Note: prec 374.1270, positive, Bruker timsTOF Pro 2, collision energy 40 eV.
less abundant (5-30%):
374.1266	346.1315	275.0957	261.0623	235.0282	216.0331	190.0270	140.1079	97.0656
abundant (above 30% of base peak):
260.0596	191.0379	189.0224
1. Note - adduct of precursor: [M+H]+
2. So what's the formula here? C19H20ClN3O3
3. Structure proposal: O=C(c1ccnc(-c2ccc(Cl)cc2)n1)N1CCOC2(CCOCC2)C1
4. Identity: 4-[2-(4-chlorophenyl)pyrimidine-4-carbonyl]-1,9-dioxa-4-azaspiro[5.5]undecane
